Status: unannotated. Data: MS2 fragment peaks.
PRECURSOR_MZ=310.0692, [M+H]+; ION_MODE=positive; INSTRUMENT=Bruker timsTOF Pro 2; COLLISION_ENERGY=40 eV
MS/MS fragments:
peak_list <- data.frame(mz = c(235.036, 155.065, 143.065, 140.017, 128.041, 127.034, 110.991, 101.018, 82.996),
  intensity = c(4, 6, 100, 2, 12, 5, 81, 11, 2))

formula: C13H15N3O2S2
name: N-[5-(propan-2-yl)-1,3-thiazol-2-yl]-2-[(thiophen-3-yl)formamido]acetamide
smiles: CC(C)c1cnc(NC(=O)CNC(=O)c2ccsc2)s1
